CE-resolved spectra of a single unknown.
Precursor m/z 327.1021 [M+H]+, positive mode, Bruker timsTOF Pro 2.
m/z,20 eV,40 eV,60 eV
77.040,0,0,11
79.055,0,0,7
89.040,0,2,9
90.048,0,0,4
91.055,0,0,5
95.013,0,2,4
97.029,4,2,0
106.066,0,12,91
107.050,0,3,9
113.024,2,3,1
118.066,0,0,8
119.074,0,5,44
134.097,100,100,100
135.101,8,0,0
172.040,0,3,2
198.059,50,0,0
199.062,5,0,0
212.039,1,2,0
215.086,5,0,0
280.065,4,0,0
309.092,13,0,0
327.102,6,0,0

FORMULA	C14H18N2O5S
SMILES	CCNS(=O)(=O)c1ccc(CNC(=O)C2(C(=O)O)CC2)cc1
